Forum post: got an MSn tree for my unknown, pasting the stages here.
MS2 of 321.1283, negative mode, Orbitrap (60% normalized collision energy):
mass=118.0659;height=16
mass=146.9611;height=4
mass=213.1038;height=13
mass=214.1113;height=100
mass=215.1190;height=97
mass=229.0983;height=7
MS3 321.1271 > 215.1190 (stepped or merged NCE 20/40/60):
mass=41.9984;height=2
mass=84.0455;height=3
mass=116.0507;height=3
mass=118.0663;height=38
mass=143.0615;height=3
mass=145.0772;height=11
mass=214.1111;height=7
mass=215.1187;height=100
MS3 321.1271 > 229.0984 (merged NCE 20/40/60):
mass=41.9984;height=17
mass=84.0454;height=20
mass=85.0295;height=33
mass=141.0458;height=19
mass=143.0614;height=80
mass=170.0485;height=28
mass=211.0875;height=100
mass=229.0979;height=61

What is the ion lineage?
C16H21N2O3S- -(C3H6O2S)-> C13H15N2O-
adduct	[M-H]-
formula	C16H22N2O3S
smiles	CC(C)S(=O)(=O)Nc1ccc2c(c1)CN(C(=O)C1CC1)CC2
